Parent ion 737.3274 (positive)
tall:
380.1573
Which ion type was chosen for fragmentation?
[2M+Na]+
What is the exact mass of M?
357.1689
So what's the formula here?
C19H23N3O4
Which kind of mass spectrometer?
Bruker timsTOF Pro 2
Which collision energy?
20/40/60 eV combined
CCS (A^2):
273.9
